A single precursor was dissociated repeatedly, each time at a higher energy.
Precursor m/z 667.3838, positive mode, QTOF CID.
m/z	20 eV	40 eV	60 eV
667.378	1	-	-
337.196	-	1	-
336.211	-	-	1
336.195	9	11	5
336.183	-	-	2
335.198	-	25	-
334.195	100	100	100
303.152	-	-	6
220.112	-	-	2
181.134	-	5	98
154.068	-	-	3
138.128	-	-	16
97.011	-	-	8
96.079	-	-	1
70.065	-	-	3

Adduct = [2M+H]+
Fragments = 334.195 C18H28N3OS+, 181.134 C10H17N2O+, 138.128 C9H16N+
Formula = C18H27N3OS
Smiles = CN1C2CCCC1CC(NC(=O)N(Cc1cccs1)C1CC1)C2
